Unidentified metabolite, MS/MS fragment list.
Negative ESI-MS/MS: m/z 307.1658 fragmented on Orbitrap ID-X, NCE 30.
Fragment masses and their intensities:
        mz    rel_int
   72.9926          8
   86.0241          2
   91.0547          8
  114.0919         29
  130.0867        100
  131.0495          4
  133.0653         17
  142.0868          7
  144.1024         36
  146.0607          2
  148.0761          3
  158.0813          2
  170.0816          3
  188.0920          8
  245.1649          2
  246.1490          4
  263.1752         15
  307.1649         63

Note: [M-H]- assumed; M = 307.1658 + 1.0073 = 308.1731 Da.
Note: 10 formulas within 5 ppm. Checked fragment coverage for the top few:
C11H25ClN6O2 +1.1 ppm, 69%
C10H25N6O3P +1.6 ppm, 77%
C16H24N2O4 -1.7 ppm, 100%
C9H21FN8O3 +3.3 ppm, 77%
C9H24N8O2S -3.9 ppm, 74%
Note: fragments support C16H24N2O4 best. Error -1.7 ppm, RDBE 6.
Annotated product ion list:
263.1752 C15H23N2O2-, loss of carbon dioxide (CO2)
188.0920 C8H14NO4-, loss of C8H9N
144.1024 C7H14NO2-, loss of C9H9NO2
133.0653 C9H9O-, loss of C7H14N2O3
130.0867 C6H12NO2-, loss of C10H11NO2
114.0919 C6H12NO-, loss of C10H11NO3
91.0547 C7H7-, loss of C9H16N2O4
What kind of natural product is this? Amino acids and Peptides; Small peptides; Dipeptides
We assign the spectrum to Bestatin, formula C16H24N2O4, SMILES CC(C)CC(NC(=O)C(O)C(N)Cc1ccccc1)C(=O)O.
